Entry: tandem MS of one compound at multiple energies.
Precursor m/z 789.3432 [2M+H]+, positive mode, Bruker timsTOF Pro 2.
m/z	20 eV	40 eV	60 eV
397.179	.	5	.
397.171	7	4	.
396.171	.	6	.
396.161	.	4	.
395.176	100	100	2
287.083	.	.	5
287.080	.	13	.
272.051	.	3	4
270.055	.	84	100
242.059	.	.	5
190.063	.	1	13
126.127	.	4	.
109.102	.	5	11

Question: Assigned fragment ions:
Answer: 287.080 C10H15N4O4S+, 270.055 C10H12N3O4S+, 190.063 C9H8N3O2+, 109.102 C8H13+
Question: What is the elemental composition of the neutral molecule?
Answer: C18H26N4O4S
Question: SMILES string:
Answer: C(CC1=CCCCC1)NC(=O)Cn1cnc2c(c1=O)CCN(S(C)(=O)=O)C2
